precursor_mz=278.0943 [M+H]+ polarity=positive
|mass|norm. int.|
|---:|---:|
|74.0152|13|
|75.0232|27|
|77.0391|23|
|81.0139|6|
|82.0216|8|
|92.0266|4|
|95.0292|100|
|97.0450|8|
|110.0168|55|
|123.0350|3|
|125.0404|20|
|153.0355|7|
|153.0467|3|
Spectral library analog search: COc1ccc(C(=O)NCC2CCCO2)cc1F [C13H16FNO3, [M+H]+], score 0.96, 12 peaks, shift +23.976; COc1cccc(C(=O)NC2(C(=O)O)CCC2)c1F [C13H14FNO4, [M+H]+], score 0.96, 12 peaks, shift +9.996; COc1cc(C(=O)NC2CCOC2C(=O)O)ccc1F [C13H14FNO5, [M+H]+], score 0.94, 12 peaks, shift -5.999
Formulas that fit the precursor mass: C14H16NO3P (+0.9 ppm), C10H13F2N3O4 (-1.4 ppm), C13H12FN3O3 (+2.7 ppm), C10H16ClF4NO (+4.9 ppm), C10H16FN3O3S (-9.4 ppm); 33 CHNOPSFCl formulas within 10 ppm
Top-ranked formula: C13H12FN3O3
Precursor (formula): C13H13FN3O3+
Unsaturation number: 9
Which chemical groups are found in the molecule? amide, methoxy, benzene ring, pyrimidine, aryl fluoride
Report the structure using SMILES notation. c1(NC(=O)c2ccc(F)c(OC)c2)cc(C)[nH]c(=O)n1
MS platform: Bruker timsTOF Pro 2
CE: 60 eV
